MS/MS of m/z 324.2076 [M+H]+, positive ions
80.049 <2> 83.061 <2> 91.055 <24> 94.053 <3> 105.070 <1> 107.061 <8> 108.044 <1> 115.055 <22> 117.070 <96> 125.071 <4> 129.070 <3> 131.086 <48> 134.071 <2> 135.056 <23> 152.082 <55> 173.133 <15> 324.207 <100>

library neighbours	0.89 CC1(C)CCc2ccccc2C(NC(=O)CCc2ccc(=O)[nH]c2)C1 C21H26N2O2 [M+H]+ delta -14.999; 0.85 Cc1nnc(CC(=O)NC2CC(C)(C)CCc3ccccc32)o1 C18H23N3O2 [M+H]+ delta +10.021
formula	C20H25N3O
smiles	CC1(C)CCc2ccccc2C(NC(=O)CCc2cncnc2)C1
instrument	Bruker timsTOF Pro 2
collision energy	20/40/60 eV combined
ccs	176.6
